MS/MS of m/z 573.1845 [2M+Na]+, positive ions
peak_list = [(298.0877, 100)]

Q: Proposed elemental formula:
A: C15H17NO2S
Q: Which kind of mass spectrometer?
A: Bruker timsTOF Pro 2
Q: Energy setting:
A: 20/40/60 eV combined
Q: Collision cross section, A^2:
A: 237.8
